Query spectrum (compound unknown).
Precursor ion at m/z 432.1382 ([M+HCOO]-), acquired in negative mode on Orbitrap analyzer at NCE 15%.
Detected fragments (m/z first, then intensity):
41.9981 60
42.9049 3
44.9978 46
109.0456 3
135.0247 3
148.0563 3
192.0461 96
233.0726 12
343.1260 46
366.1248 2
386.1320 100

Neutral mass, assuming [M+HCOO]-: 432.1382 - 44.9982 = 387.1400 Da.
Formula: C20H19F2N3O3, +1.4 ppm, RDBE 12 (one of 56 candidates at 5 ppm).
What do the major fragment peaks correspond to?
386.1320 C20H18F2N3O3-, loss of formic acid from the adduct (CH2O2)
343.1260 C19H17F2N2O2-, loss of C2H3NO3
233.0726 C12H10FN2O2-, loss of C9H10FNO3
192.0461 C10H7FNO2-, loss of C11H13FN2O3
41.9981 CNO-, loss of C20H20F2N2O4; cyanate
Each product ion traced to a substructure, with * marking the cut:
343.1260 *CCN(C(=O)CNC(=O)Cc1cccc(F)c1)C(*)c1ccccc1F
233.0726 *CC(=O)N1CCNC(=O)C1c1ccccc1F
192.0461 *C(=O)CNC(=O)Cc1cccc(F)c1
Output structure O=C(Cc1cccc(F)c1)NCC(=O)N1CCNC(=O)C1c1ccccc1F, formula C20H19F2N3O3.
